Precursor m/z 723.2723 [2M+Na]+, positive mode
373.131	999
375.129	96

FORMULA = C16H22N4O3S
INSTRUMENT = Bruker timsTOF Pro 2
COLLISION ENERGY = stepped 20/40/60 eV
CCS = 256.1
